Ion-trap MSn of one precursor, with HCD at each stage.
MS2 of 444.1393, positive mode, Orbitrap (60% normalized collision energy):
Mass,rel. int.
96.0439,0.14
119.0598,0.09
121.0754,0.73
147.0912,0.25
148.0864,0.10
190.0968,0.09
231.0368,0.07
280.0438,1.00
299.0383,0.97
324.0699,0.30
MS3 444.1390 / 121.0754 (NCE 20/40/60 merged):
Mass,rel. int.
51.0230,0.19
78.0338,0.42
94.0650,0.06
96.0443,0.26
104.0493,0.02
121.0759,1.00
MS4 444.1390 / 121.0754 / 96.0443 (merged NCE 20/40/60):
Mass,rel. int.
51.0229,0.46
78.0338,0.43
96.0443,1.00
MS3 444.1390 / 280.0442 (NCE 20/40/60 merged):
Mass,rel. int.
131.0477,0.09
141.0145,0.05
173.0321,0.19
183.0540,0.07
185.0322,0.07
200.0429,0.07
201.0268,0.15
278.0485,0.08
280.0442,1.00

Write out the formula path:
C20H17F3N7O2+, minus C13H8F3N5O2 gives C7H9N2+
C20H17F3N7O2+, minus C9H12N2O gives C11H5F3N5O+
ADDUCT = [M+H]+
FORMULA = C20H16F3N7O2
NAME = 1-[5-(FURAN-2-YL)-7-(TRIFLUOROMETHYL)-[1,2,4]TRIAZOLO[1,5-A]PYRIMIDINE-2-CARBONYL]-4-(PYRIDIN-2-YL)PIPERAZINE
SMILES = O=C(c1nc2nc(-c3ccco3)cc(C(F)(F)F)n2n1)N1CCN(c2ccccn2)CC1
